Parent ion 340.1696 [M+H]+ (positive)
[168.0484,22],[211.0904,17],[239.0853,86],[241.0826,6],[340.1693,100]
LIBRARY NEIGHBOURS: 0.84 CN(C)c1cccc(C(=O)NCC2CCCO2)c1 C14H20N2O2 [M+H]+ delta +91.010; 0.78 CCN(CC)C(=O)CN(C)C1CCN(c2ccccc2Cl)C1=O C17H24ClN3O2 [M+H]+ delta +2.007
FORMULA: C16H25N3O3S
FRAGMENTS: 239.0853 C11H15N2O2S+; 211.0904 C10H15N2OS+; 168.0484 C8H10NOS+
SMILES: CC(C)(C)c1ncc(C(=O)N(C)CC(=O)N2CCC(O)CC2)s1
INSTRUMENT: Bruker timsTOF Pro 2
COLLISION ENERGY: 20 eV
CCS: 187.7
